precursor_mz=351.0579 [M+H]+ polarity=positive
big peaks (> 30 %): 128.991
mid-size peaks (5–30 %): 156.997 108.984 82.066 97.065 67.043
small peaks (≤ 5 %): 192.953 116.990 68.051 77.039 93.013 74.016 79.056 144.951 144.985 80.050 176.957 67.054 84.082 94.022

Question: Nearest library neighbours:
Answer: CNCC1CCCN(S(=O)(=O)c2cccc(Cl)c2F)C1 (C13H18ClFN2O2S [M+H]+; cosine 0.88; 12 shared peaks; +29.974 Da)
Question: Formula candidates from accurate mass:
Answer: C13H16ClFN2O4S (+0.8 ppm), C12H16F5O2PS (-6.4 ppm), C13H16ClF5OS (-6.9 ppm); 134 CHNOPSFCl formulas within 10 ppm
Question: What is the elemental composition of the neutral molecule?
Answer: C13H16ClFN2O4S
Question: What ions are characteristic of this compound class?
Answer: 77.039 = phenyl
Question: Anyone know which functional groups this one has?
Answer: amide, sulfonamide, benzene ring, aryl fluoride, aryl chloride
Question: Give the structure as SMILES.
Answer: NC(=O)C1(CNS(=O)(=O)c2cc(Cl)ccc2F)CCOCC1
Question: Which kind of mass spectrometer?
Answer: Bruker timsTOF Pro 2
Question: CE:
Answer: 60 eV
Question: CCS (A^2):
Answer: 175.4
